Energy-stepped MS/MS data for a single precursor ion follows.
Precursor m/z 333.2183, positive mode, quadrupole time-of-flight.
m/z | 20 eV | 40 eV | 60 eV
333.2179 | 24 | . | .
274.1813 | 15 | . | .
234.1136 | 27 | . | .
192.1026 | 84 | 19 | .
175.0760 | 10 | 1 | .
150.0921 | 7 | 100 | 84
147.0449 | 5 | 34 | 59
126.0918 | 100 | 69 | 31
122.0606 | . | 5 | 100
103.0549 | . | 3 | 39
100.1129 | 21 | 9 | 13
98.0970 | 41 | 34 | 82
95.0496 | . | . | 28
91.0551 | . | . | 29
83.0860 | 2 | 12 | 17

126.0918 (C7H12NO+) is most intense at low collision energy but is overtaken by 122.0606 (C7H8NO+) at high collision energy.
ADDUCT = [M+H]+
FRAGMENTS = 274.1813 C17H24NO2+, 234.1136 C13H16NO3+, 192.1026 C11H14NO2+, 150.0921 C9H12NO+, 147.0449 C9H7O2+, 126.0918 C7H12NO+, 122.0606 C7H8NO+, 103.0549 C8H7+
FORMULA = C19H28N2O3
SMILES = CCOc1ccccc1C(CC(=O)N1CCCCC1C)NC(C)=O
